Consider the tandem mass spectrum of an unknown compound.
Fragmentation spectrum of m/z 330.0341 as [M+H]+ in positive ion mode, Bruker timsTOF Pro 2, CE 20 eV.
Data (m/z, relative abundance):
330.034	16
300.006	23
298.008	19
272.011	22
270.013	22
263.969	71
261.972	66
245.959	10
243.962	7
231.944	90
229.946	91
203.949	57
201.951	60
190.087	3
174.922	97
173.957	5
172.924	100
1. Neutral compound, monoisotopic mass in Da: 329.0263
2. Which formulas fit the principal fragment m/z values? 261.972 C8H9BrNO4+; 229.946 C7H5BrNO3+; 172.924 C5H2BrO2+
3. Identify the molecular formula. C13H16BrNO4
4. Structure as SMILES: c1c(C(=O)N(CC(=O)OC)C2CCCC2)coc1Br
